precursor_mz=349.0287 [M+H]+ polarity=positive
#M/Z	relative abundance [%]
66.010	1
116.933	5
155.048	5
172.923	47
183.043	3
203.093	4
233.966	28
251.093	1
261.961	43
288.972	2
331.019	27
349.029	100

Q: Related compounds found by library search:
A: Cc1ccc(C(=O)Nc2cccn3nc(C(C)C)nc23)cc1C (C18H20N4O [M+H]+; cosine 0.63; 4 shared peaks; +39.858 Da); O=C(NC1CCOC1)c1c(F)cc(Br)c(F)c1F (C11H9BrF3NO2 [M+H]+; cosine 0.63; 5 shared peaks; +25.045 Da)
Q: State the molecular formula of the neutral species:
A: C14H13BrN4O2
Q: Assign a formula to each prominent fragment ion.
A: 331.019 C14H12BrN4O+, 203.093 C10H11N4O+, 172.923 C5H2BrO2+, 116.933 C3H2Br+
Q: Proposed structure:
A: CC(C)c1nc2c(NC(=O)c3ccc(Br)o3)cccn2n1
Q: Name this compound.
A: 5-BROMO-N-[2-(PROPAN-2-YL)-[1,2,4]TRIAZOLO[1,5-A]PYRIDIN-8-YL]FURAN-2-CARBOXAMIDE
Q: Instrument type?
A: Orbitrap ID-X
Q: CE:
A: merged NCE 20/45/60
